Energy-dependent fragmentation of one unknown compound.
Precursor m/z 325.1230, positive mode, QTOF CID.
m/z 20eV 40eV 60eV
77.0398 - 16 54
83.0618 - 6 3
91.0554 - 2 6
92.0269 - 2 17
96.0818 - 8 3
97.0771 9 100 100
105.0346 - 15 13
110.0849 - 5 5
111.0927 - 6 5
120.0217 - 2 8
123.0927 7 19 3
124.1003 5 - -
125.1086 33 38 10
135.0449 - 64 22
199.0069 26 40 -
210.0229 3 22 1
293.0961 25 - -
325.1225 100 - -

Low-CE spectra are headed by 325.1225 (C15H21N2O4S+); high-CE spectra are headed by 97.0771 (C5H9N2+).
1. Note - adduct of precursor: [M+H]+
2. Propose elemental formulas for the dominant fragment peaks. 293.0961 C14H17N2O3S+; 210.0229 C9H8NO3S+; 199.0069 C8H7O4S+; 135.0449 C8H7O2+; 125.1086 C7H13N2+; 123.0927 C7H11N2+; 105.0346 C7H5O+; 97.0771 C5H9N2+
3. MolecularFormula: C15H20N2O4S
4. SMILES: COC(=O)c1ccccc1S(=O)(=O)N1CCN(C2CC2)CC1
